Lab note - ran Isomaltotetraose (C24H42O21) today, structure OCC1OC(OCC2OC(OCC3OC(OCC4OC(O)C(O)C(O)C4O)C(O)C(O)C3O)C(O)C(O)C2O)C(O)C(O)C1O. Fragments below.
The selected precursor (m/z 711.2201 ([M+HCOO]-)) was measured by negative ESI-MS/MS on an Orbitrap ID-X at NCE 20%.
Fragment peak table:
<peaks>
• [545.171,999] = C20H33O17-
• [503.160,394] = C18H31O16-
• [443.139,386] = C16H27O14-
• [341.107,352] = C12H21O11-
• [383.118,163] = C14H23O12-
• [179.055,86] = C6H11O6-
• [413.128,81] = C15H25O13-
</peaks>
